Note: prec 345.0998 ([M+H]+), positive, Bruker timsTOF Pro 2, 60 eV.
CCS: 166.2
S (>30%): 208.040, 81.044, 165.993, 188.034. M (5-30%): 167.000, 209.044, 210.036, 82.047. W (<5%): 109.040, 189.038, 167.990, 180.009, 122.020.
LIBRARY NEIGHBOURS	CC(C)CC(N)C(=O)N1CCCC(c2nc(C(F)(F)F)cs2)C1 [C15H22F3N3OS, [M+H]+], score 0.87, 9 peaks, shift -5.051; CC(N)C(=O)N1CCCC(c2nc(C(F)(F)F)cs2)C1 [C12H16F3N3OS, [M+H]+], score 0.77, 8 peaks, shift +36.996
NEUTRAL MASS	344.0919
FORMULA	C14H15F3N4OS
RDBE	8
SMILES	O=C(Cc1ccn[nH]1)N1CCCC(c2nc(C(F)(F)F)cs2)C1
